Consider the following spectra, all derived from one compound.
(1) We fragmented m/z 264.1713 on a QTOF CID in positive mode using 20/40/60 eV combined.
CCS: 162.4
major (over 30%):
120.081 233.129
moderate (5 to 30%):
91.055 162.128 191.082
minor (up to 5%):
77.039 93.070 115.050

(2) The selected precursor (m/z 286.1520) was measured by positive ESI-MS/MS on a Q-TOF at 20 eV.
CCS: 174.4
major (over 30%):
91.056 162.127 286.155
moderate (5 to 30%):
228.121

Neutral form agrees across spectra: 263.1640 from 264.1713 as [M+H]+, 263.1628 from 286.1520 as [M+Na]+.
- Which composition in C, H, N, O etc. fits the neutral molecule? C14H21N3O2
- Formula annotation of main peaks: from the [M+Na]+ precursor, 228.121 C12H17N2NaO+, 162.127 C11H16N+, 91.056 C7H7+
- Annotated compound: 3-methyl-1-{2-[(2-methylphenyl)(propan-2-yl)amino]acetyl}urea
- Proposed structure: CNC(=O)NC(=O)CN(c1ccccc1C)C(C)C
